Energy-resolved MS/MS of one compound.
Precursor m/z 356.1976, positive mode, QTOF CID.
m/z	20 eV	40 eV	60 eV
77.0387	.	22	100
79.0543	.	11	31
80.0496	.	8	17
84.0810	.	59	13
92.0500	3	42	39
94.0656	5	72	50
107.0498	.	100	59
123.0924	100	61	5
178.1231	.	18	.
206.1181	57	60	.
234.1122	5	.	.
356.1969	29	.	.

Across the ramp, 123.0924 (C7H11N2+) is the base peak at the low end and 77.0387 (C6H5+) at the high end.
1. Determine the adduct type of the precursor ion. [M+H]+
2. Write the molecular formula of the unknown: C20H25N3O3
3. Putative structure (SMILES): CC(C)C(NC(=O)COc1ccccc1)C(=O)N(C)Cc1cccnc1
